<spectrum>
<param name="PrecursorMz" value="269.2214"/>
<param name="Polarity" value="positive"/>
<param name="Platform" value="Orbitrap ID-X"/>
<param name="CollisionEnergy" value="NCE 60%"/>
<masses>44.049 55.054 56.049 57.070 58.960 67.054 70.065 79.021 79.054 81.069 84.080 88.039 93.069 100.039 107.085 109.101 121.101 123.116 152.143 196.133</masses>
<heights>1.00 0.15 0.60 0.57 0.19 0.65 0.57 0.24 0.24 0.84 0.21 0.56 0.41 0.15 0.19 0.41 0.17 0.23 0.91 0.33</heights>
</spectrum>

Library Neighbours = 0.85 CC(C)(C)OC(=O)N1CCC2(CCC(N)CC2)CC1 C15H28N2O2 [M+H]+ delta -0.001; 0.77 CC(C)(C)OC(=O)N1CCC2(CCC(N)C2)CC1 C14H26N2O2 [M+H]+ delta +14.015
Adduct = [M+H]+
Neutral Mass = 268.2151
Candidate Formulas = C8H25FN8O (+2.2 ppm), C15H28N2O2 (-3.6 ppm)
Formula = C15H28N2O2
Precursor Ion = C15H29N2O2+
Fragments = 152.143 C10H18N+; 81.069 C6H9+; 67.054 C5H7+; 56.049 C3H6N+; 44.049 C2H6N+
Diagnostic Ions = 57.070 = butyl cation
Groups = primary amine; carbamate; piperidine
Smiles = CC(C)(C)OC(=O)N1CCC2(CCCCC2N)CC1
